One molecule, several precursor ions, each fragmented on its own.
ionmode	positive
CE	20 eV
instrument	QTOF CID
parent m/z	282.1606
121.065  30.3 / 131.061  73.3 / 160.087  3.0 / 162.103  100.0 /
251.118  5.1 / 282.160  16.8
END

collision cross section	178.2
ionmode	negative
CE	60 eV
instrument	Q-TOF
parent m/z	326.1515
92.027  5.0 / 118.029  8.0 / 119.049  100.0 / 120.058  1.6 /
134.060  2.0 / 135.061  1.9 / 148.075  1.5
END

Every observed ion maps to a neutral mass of 281.1533 from 282.1606 as [M+H]+; 281.1533 from 326.1515 as [M+HCOO]-.
{"formula": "C17H19N3O", "fragments": "from the [M+H]+ precursor, 251.118 C16H15N2O+, 162.103 C9H12N3+, 131.061 C8H7N2+, 121.065 C8H9O+", "smiles": "c1cc(O)cc(C(C)N(C)Cc2cn3ccccc3n2)c1"}
